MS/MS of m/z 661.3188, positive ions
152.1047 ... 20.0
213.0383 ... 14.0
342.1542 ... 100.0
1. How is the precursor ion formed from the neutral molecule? [2M+Na]+
2. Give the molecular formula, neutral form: C15H21N5O3
3. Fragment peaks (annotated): 342.1542 C15H21N5NaO3+, 213.0383 C8H6N4NaO2+, 152.1047 C7H15NNaO+
4. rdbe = 8
5. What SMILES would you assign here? c1(-c2ccco2)n[nH]c(CNC(=O)N2CCCCC2CCO)n1
6. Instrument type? Bruker timsTOF Pro 2
7. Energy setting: 40 eV
8. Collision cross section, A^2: 249.4
